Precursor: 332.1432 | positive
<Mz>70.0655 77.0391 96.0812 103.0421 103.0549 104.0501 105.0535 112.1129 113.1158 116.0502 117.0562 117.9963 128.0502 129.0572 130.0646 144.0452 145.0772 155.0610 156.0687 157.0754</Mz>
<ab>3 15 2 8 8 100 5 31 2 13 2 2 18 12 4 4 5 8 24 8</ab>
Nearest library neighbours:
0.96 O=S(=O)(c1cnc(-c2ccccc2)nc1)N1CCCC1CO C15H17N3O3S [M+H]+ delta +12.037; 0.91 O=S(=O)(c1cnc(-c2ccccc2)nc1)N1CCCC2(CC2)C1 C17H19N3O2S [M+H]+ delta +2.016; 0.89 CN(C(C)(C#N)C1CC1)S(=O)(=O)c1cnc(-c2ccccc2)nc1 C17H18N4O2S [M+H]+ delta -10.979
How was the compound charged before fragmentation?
[M+H]+
Formula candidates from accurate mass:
C17H21N3O2S (+1.4 ppm), C16H23ClFNO3 (+2.6 ppm), C15H26NO3PS (-3.6 ppm), C14H23Cl2N5 (+8.7 ppm); 51 CHNOPSFCl formulas within 10 ppm
Which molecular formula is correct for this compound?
C17H21N3O2S
Are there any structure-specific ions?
77.0391 = phenyl
Which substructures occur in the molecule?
sulfonamide; benzene ring; piperidine; pyrimidine
Q: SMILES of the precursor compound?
CC1CCN(S(=O)(=O)c2cnc(-c3ccccc3)nc2)C(C)C1
Instrument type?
Bruker timsTOF Pro 2
Which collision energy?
60 eV
CCS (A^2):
180.6
